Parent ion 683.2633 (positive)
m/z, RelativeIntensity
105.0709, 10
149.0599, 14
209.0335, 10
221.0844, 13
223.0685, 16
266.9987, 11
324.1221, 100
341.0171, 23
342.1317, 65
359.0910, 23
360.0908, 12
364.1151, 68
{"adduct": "[2M+H]+", "formula": "C19H19NO5", "smiles": "CC1Oc2ccccc2OC1C(=O)NCCc1cccc(C(=O)O)c1", "name": "3-{2-[(3-methyl-2,3-dihydro-1,4-benzodioxin-2-yl)formamido]ethyl}benzoic acid", "instrument": "Bruker timsTOF Pro 2", "collision_energy": "20/40/60 eV combined", "ccs": "242.4"}
